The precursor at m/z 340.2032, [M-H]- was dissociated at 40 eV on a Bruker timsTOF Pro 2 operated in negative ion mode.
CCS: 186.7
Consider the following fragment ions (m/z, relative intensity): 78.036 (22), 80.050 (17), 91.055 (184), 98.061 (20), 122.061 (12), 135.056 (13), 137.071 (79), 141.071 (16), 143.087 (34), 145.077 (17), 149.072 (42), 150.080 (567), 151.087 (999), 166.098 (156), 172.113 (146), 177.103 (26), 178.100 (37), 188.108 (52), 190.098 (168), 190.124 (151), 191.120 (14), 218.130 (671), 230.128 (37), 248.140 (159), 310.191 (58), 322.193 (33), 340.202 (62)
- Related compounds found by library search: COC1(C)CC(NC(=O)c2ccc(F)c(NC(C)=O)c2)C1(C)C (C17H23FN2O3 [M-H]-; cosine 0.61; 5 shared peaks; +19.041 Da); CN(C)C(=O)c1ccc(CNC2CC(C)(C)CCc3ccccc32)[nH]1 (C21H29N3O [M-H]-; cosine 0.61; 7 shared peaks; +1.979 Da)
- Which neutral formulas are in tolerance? C20H27N3O2 (+0.4 ppm), C12H31N5O4S (+2.3 ppm), C18H32NO3P (-4.4 ppm), C13H24FN9O (+5.0 ppm), C13H32N3O5P (+7.4 ppm); 27 CHNOPSFCl formulas within 10 ppm
- Chemical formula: C20H27N3O2
- Identify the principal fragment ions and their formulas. 248.140 C13H18N3O2-; 218.130 C12H16N3O-; 190.124 C12H16NO-; 190.098 C10H12N3O-; 166.098 C8H12N3O-; 151.087 C8H11N2O-; 150.080 C8H10N2O-; 91.055 C7H7-
- Annotated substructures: amide, alcohol, tertiary amine, benzene ring, pyrrolidine
- Which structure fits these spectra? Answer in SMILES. CN(C)C(=O)c1ccc(CN2CCCC2(CO)Cc2ccccc2)[nH]1
